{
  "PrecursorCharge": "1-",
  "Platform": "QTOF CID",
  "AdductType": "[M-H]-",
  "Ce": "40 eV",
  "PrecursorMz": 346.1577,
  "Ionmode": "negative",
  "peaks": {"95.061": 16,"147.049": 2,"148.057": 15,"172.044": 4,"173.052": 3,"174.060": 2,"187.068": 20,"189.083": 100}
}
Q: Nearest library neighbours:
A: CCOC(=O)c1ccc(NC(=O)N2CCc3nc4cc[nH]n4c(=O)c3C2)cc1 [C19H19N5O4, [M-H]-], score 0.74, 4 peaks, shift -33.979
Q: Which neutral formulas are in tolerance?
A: C18H22FN3O3 (+1.3 ppm), C15H26ClF4NO (+3.1 ppm), C9H27FN7O2PS (-5.4 ppm), C13H25N5O4S (+6.5 ppm); 51 CHNOPSFCl formulas within 10 ppm
Q: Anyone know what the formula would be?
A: C18H22FN3O3
Q: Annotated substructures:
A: carboxylic acid, amide, benzene ring, pyrazole, aryl fluoride
Q: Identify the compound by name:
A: (2R)-2-{[1-(4-fluorophenyl)-3,5-dimethyl-1H-pyrazol-4-yl]formamido}-4-methylpentanoic acid
Q: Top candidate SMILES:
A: Cc1nn(-c2ccc(F)cc2)c(C)c1C(=O)NC(CC(C)C)C(=O)O
